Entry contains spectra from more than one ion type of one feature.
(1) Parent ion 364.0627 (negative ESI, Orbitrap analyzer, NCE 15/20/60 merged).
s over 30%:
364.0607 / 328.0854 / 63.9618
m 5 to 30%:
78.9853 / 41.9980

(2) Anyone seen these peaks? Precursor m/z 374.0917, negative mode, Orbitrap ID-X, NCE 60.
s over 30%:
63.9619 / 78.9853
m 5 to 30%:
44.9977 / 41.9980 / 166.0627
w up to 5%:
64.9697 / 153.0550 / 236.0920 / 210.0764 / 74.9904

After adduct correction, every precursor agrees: 329.0933 from 364.0627 as [M+Cl]-; 329.0935 from 374.0917 as [M+HCOO]-.
Give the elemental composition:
C14H19NO6S
Assigned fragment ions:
from the [M+Cl]- precursor, 328.0854 C14H18NO6S-; 78.9853 CH3O2S-; 63.9618 O2S-; 41.9980 CNO-
What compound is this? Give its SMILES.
N(C(=O)c1cc(OC)c(OC)c(OC)c1)C1CCS(=O)(=O)C1
